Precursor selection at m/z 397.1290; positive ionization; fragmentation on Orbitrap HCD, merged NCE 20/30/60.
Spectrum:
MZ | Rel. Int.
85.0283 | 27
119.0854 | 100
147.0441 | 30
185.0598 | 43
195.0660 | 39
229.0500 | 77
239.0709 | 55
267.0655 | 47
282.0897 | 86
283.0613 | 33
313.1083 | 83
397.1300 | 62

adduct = [M+H-H2O]+
neutral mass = 414.1315
precursor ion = C22H21O7+
fragments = 313.1083 C18H17O5+, 283.0613 C16H11O5+, 282.0897 C17H14O4+, 267.0655 C16H11O4+, 239.0709 C15H11O3+, 229.0500 C13H9O4+, 195.0660 C10H11O4+, 185.0598 C12H9O2+
formula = C22H22O8
rdbe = 12
class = Lignan lactones / Podophyllotoxins
np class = Shikimates and Phenylpropanoids; Lignans
groups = lactone; alcohol; methoxy; benzene ring
smiles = COc1cc(C2c3cc4c(cc3C(O)C3COC(=O)C23)OCO4)cc(OC)c1OC
